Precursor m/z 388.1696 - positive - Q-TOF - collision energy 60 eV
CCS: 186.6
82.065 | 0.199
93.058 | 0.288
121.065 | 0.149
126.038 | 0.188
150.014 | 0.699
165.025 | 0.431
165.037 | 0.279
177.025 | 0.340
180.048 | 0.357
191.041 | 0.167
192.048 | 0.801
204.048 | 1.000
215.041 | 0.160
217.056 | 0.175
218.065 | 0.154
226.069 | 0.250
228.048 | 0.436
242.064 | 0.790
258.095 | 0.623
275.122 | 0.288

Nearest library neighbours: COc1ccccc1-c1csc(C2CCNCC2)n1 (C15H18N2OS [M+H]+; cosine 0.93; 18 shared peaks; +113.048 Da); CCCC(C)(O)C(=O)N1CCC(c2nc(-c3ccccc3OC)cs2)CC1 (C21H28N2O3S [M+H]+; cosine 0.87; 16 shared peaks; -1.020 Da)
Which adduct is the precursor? [M+H]+
Theoretical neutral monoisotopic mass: 387.1617
Formula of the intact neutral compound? C20H25N3O3S
What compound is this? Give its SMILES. s1cc(-c2ccccc2OC)nc1C1CCN(C(=O)C(C)NC(C)=O)CC1
